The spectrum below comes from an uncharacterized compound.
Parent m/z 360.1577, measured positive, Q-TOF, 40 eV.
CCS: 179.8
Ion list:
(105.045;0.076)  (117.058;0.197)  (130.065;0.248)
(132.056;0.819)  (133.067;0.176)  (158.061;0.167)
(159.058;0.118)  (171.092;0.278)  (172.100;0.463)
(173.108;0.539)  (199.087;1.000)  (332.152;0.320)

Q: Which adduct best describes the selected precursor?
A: [M+H]+
Q: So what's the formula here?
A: C19H17N7O
Q: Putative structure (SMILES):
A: Cc1cc(C)n(-c2ccc(C(=O)Nc3ccc(-n4cnnn4)cc3)cc2)n1
